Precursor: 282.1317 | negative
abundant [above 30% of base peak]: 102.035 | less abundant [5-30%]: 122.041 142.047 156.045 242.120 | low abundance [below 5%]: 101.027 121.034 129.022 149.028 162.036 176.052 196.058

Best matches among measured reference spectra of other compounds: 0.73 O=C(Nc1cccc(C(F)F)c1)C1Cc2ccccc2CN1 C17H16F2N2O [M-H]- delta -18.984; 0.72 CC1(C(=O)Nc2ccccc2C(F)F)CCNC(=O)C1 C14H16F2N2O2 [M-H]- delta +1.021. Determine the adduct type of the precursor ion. [M-H]-. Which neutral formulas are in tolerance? C10H17N7O3 (-1.1 ppm), C15H19F2NO2 (+2.1 ppm), C10H20ClF2N5 (+5.1 ppm); 17 CHNOPSFCl formulas within 10 ppm. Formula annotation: C15H19F2NO2. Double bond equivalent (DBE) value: 6. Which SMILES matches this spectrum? CC(C(=O)Nc1cccc(C(F)F)c1)C1CCOCC1. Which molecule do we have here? N-[3-(difluoromethyl)phenyl]-2-(oxan-4-yl)propanamide. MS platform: Bruker timsTOF Pro 2. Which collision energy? 60 eV. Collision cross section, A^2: 168.9.
